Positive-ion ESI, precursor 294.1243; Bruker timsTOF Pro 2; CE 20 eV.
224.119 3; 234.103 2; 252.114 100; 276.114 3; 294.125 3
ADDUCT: [M+H]+
FORMULA: C17H15N3O2
FRAGMENTS: 252.114 C15H14N3O+
SMILES: CC(=O)Nc1cc(C)ccc1-c1nc2ccccc2nc1O
